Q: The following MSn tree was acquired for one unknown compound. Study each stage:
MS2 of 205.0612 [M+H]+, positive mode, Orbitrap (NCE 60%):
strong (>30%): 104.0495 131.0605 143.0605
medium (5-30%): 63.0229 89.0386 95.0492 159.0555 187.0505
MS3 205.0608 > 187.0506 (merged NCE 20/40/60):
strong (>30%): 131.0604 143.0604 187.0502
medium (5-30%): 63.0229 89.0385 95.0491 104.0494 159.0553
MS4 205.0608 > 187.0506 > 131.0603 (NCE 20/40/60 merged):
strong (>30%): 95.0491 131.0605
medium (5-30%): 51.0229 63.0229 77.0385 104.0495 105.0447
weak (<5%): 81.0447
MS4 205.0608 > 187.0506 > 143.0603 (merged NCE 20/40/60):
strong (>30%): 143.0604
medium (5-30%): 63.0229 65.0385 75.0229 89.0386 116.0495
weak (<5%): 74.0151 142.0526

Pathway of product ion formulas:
C10H9N2O3+ -(H2O)-> C10H7N2O2+ -(C2O2)-> C8H7N2+
C10H9N2O3+ -(H2O)-> C10H7N2O2+ -(CO2)-> C9H7N2+
Molecular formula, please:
C10H8N2O3
Structure, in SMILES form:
O=C(O)c1cc(-n2ccnc2)ccc1O
